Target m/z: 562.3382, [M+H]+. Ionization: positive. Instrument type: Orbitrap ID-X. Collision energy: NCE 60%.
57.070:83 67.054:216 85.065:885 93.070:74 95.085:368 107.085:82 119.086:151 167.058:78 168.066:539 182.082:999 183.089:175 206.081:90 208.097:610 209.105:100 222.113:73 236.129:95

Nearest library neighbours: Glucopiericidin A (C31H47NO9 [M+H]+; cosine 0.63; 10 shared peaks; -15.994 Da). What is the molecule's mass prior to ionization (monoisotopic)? 561.3302. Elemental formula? C31H47NO8. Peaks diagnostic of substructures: 57.070 = butyl cation. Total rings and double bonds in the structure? 9. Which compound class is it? Sesquiterpenoids. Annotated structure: CC=C(C)C(O)C(C)C=C(C)C=CCC(C)=CCc1nc(OC)c(OC)c(OC2OC(C)C(O)C(O)C2O)c1C. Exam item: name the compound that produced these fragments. 3'-Deoxytalopiericidin A1.
